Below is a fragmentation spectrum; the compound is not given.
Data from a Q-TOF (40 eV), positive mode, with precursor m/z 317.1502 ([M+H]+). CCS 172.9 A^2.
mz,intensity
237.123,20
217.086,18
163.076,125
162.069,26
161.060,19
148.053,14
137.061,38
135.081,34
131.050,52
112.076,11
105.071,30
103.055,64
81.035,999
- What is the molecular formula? C17H20N2O4
- Structure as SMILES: COc1cccc2c1OCC(NC(=O)N(C)Cc1ccco1)C2
- Putative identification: 3-[(furan-2-yl)methyl]-1-(8-methoxy-3,4-dihydro-2H-1-benzopyran-3-yl)-3-methylurea
